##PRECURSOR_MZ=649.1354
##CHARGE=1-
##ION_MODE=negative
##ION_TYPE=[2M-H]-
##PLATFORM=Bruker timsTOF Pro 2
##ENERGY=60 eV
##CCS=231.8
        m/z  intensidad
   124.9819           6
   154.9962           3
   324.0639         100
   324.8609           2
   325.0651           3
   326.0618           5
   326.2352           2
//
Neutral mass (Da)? 325.0717
Elemental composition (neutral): C15H16ClNO5
Double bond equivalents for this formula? 8
Structure, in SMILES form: C1CC(C(=O)O)CCC1NC(=O)c1cc(Cl)c2c(c1)OCO2
Which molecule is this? 4-(7-chloro-1,3-dioxaindane-5-amido)cyclohexane-1-carboxylic acid
